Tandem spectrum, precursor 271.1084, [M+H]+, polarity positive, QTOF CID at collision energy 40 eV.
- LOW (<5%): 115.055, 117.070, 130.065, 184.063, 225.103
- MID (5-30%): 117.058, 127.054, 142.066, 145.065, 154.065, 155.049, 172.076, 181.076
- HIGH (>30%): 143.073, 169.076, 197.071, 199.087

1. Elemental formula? C15H14N2O3
2. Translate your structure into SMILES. CC(Oc1cccc(C=Cc2ccncn2)c1)C(=O)O
3. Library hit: 2-{3-[2-(pyrimidin-4-yl)ethenyl]phenoxy}propanoic acid
